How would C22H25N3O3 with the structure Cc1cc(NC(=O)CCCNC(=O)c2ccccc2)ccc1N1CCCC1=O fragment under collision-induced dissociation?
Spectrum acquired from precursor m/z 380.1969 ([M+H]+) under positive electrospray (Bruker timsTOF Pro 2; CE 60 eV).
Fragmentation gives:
+++ >30%: 77.0389, 105.0342 | ++ 5-30%: 106.0659, 121.0766, 176.0953, 189.1025, 191.1184 | + <5%: 135.0925, 173.1082, 258.1604
